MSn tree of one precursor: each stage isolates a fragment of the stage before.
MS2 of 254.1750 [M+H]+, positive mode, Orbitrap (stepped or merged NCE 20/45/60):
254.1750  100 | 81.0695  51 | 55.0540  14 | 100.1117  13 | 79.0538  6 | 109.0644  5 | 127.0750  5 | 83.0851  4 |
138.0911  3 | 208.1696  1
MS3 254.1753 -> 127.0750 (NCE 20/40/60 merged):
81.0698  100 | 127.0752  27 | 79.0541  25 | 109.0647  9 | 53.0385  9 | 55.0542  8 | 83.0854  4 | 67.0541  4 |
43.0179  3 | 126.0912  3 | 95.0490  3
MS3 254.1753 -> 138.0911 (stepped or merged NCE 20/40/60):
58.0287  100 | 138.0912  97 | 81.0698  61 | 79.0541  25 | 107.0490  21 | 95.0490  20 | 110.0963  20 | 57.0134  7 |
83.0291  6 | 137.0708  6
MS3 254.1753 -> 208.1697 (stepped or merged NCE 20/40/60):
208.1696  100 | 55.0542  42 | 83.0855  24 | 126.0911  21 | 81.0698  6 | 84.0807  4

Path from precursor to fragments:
C14H24NO3+ -(C7H13NO)-> C7H11O2+
C14H24NO3+ -(C6H12O2)-> C8H12NO+
C14H24NO3+ -(CH2O2)-> C13H22NO+
MolecularFormula: C14H23NO3
Structure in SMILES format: CC1CC(C)N(C(=O)C2CCC(C(=O)O)CC2)C1
